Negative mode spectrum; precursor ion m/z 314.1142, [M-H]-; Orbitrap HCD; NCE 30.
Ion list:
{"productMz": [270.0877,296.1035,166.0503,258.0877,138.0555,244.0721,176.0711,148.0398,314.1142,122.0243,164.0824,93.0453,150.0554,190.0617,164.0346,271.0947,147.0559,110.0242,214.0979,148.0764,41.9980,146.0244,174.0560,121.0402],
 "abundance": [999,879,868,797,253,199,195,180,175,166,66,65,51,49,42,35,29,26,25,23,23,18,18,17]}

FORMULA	C16H17N3O4
SMILES	CC(C(=O)Nc1ccncc1)N1C(=O)C2C3CCC(O3)C2C1=O
